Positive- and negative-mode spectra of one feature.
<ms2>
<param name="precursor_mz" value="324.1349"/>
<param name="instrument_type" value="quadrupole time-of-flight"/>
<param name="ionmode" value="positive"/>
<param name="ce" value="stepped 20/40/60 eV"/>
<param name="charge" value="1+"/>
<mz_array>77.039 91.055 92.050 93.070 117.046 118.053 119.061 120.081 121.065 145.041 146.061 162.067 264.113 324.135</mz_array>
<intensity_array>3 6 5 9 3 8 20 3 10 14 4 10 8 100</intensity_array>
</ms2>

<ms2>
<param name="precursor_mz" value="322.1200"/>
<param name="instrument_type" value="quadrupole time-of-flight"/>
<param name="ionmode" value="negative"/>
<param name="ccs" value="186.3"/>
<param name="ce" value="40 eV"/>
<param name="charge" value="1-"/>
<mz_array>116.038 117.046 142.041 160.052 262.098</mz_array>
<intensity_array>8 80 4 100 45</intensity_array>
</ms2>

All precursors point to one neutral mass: 323.1276 from 324.1349 as [M+H]+, 323.1273 from 322.1200 as [M-H]-.
Question: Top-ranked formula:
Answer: C18H17N3O3
Question: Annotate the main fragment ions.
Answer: from the [M-H]- precursor, 262.098 C16H12N3O-, 160.052 C8H6N3O-, 142.041 C8H4N3-, 117.046 C7H5N2-
Question: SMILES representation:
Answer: Cc1ccccc1C(CC(=O)O)NC(=O)c1ccc2[nH]ncc2c1
